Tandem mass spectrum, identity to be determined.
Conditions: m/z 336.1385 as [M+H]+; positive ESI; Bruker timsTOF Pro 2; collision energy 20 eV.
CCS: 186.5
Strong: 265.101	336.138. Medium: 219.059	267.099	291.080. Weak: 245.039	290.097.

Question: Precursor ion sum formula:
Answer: C16H22N3O3S+
Question: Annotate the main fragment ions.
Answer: 291.080 C14H15N2O3S+; 265.101 C13H17N2O2S+; 245.039 C12H9N2O2S+; 219.059 C11H11N2OS+
Question: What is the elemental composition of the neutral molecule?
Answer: C16H21N3O3S
Question: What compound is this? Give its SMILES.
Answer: C(C)NC(=O)Nc1nc(-c2ccc(OC)c(COCC)c2)cs1
Question: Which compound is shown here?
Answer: 1-{4-[3-(ethoxymethyl)-4-methoxyphenyl]-1,3-thiazol-2-yl}-3-ethylurea
